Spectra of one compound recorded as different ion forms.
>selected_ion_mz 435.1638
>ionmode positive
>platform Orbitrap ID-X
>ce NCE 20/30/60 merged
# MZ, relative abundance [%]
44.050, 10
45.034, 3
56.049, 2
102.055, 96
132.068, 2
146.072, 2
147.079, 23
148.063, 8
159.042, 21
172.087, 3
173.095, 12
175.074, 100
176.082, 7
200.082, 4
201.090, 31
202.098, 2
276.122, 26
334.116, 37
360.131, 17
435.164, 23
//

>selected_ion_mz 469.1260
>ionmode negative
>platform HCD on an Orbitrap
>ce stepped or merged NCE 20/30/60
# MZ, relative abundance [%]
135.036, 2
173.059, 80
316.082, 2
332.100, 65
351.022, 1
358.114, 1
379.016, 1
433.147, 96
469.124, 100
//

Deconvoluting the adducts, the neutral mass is 434.1565 from 435.1638 as [M+H]+; 434.1566 from 469.1260 as [M+Cl]-.
Which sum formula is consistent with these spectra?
C21H21F3N4O3
Which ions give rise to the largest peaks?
from the [M+H]+ precursor, 334.116 C17H15F3N3O+; 175.074 C9H9N3O+; 159.042 C8H6F3+; 147.079 C8H9N3+; 102.055 C4H8NO2+
Structure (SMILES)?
Cc1nc2ccc(NCc3cccc(C(F)(F)F)c3)cc2n(CCNC(=O)CO)c1=O
